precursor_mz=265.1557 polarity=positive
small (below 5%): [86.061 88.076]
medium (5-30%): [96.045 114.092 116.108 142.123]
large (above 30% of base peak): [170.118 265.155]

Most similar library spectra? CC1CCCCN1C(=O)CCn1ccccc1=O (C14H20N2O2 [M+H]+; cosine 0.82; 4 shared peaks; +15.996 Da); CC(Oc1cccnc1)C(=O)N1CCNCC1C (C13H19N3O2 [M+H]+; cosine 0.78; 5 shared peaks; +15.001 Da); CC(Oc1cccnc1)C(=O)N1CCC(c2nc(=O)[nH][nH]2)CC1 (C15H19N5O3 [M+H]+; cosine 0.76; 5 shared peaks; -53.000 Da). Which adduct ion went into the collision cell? [M+H]+. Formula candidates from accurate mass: C11H21FN2O4 (-0.4 ppm), C14H20N2O3 (+3.9 ppm), C11H24N2O3S (-8.9 ppm), C7H17FN8O2 (+9.7 ppm); 13 CHNOPSFCl formulas within 10 ppm. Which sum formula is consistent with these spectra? C14H20N2O3. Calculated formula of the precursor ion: C14H21N2O3+. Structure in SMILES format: n1cccc(OC(C)C(=O)N(C)CC2CCCO2)c1. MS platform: Bruker timsTOF Pro 2. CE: 20 eV. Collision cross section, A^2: 161.8.
